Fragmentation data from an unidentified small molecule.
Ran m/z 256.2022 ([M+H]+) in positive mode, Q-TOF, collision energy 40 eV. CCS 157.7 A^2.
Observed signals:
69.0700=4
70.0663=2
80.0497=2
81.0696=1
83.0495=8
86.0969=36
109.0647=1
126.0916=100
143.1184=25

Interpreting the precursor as [M+H]+ gives M = 256.2022 - 1.0073, i.e. 255.1949 Da.
At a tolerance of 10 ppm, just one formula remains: C13H25N3O2, with +1.0 ppm error and an RDBE of 3.
Fragment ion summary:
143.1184 C7H15N2O+, loss of C6H11NO
126.0916 C7H12NO+, loss of C6H14N2O
86.0969 C5H12N+, loss of C8H14N2O2
83.0495 C5H7O+, loss of C8H19N3O
69.0700 C5H9+, loss of C8H17N3O2
Likely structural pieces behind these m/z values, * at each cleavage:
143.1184 *N1CCCC(CC(N)=O)C1
86.0969 *C(N)C(C)(C)C
69.0700 *C(*)C(C)(C)C
The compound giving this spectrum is 2-{1-[(2S)-2-amino-3,3-dimethylbutanoyl]piperidin-3-yl}acetamide, C13H25N3O2, SMILES CC(C)(C)C(N)C(=O)N1CCCC(CC(N)=O)C1.
